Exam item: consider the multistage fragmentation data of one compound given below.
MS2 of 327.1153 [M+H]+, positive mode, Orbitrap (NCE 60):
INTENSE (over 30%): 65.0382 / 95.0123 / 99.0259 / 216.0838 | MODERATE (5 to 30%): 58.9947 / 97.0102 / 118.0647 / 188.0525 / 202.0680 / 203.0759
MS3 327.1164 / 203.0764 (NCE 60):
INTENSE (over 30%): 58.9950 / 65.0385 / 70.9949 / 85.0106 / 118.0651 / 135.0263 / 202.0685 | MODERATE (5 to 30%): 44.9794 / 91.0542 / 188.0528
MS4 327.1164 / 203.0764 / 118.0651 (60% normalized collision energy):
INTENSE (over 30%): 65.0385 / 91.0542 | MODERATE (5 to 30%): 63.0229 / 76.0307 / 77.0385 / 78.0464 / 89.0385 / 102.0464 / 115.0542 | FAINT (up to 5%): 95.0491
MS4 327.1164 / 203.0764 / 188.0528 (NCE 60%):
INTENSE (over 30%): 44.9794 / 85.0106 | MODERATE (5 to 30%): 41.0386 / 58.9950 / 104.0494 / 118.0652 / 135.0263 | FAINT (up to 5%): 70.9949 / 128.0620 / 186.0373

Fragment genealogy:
C18H19N2O2S+, minus C6H6NO2 gives C12H13NS+, minus CH3 gives C11H10NS+
Molecular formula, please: C18H18N2O2S. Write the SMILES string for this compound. O=C(NCCc1sc(-c2cccc(C)c2)nc1C)c1ccco1.
